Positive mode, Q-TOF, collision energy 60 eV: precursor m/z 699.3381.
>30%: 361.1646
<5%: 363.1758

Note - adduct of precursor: [2M+Na]+. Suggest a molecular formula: C19H22N4O2. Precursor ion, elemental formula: C38H44N8NaO4+. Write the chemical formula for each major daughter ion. 361.1646 C19H22N4NaO2+.
